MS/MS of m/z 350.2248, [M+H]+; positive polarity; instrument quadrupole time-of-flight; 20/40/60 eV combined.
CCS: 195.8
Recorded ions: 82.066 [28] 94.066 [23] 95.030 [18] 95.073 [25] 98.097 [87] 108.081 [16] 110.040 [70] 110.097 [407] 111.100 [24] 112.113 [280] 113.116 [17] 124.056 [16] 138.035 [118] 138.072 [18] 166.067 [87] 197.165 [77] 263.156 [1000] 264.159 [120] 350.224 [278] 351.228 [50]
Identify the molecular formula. C19H28FN3O2. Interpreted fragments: 263.156 C15H20FN2O+; 197.165 C11H21N2O+; 166.067 C9H9FNO+; 138.035 C7H5FNO+; 112.113 C7H14N+; 110.097 C7H12N+; 110.040 C6H5FN+; 98.097 C6H12N+. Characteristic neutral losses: C4H9NO (morpholine) to 263.156. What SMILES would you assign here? O=C(CCN1CCC(CN2CCOCC2)CC1)Nc1cccc(F)c1. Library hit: N-(3-fluorophenyl)-3-{4-[(morpholin-4-yl)methyl]piperidin-1-yl}propanamide.
